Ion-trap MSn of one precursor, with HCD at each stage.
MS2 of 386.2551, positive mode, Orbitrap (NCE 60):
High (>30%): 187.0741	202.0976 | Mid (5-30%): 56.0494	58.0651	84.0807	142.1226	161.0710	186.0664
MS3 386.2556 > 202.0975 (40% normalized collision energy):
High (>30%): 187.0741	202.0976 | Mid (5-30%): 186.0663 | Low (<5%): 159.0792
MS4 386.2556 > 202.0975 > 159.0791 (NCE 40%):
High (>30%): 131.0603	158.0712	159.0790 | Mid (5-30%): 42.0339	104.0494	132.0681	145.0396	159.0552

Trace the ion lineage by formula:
C21H32N5O2+ -(C10H20N2O)-> C11H12N3O+ -(C2H3O)-> C9H9N3+
How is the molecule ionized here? [M+H]+
Composition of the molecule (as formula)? C21H31N5O2
Annotation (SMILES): COc1cccc2ncnc(N3CCN(CC4CN(C(C)C)CCO4)CC3)c12
Library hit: 5-methoxy-4-(4-{[4-(propan-2-yl)morpholin-2-yl]methyl}piperazin-1-yl)quinazoline
